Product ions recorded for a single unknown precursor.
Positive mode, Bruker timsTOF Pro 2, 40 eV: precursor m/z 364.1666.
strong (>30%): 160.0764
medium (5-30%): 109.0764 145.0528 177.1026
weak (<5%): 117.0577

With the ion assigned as [M+H]+, the free molecule has mass 364.1666 - 1.0073 = 363.1593.
We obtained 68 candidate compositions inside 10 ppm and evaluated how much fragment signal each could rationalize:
C18H22FN3O4 -0.3 ppm, 100%
C14H21N9OS +1.0 ppm, 100%
C21H21N3O3 +2.8 ppm, 100%
Tie-break: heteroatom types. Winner C21H21N3O3 (+2.8 ppm, RDBE 13); runner-up C18H22FN3O4 needs more element kinds.
The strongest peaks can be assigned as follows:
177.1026 C10H13N2O+, loss of C11H9NO2
160.0764 C10H10NO+, loss of C11H12N2O2
145.0528 C9H7NO+, loss of C12H15N2O2
109.0764 C6H9N2+, loss of C15H13NO3
Confirmed: COc1ccc2[nH]cc(CC(=O)Nc3cccc(NC(=O)C4CC4)c3)c2c1 (C21H21N3O3).
